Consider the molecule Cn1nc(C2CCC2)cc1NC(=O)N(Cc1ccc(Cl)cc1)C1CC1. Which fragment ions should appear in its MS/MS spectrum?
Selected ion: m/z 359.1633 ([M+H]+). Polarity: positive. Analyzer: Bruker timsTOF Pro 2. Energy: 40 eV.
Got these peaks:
strong (>30%): 150.0673 178.0989
medium (5-30%): 125.0163
